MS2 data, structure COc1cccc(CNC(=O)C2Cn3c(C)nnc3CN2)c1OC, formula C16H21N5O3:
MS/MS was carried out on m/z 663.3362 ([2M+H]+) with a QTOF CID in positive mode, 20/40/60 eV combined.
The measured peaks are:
137.0828 3%, 151.0762 9%, 332.1723 100%.
Ion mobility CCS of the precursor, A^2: 244.6
